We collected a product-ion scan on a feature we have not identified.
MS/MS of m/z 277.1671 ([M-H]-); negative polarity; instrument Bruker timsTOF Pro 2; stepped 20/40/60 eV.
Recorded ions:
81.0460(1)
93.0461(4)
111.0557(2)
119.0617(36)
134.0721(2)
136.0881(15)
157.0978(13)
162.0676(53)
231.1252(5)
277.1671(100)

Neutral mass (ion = [M-H]-): 277.1671 + 1.0073 = 278.1744 Da.
There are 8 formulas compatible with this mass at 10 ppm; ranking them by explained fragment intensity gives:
C14H22N4O2 +0.4 ppm, 100%
C12H27N2O3P -5.6 ppm, 68%
C12H21F3N4 +9.1 ppm, 60%
C13H27ClN2O2 -6.2 ppm, 54%
Top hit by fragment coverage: C14H22N4O2 [+0.4 ppm, RDBE 6]
Consistent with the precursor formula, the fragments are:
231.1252 C12H15N4O-, loss of ethanol (C2H6O)
162.0676 C8H8N3O-, loss of C6H13NO
157.0978 C7H13N2O2-, loss of C7H8N2
136.0881 C7H10N3-, loss of C7H11NO2
119.0617 C7H7N2-, loss of C7H14N2O2
93.0461 C5H5N2-, loss of C9H16N2O2
Fragment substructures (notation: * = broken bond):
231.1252 *C1CC(NC(=O)NC2CCc3[nH]cnc3C2)C1
162.0676 *C(=O)NC1CCc2[nH]cnc2C1
157.0978 *NC(=O)NC1CC(OCC)C1
136.0881 *NC1CCc2[nH]cnc2C1
Matched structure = 3-[(1s,3s)-3-ethoxycyclobutyl]-1-(4,5,6,7-tetrahydro-1H-1,3-benzodiazol-5-yl)urea, C14H22N4O2, CCOC1CC(NC(=O)NC2CCc3[nH]cnc3C2)C1
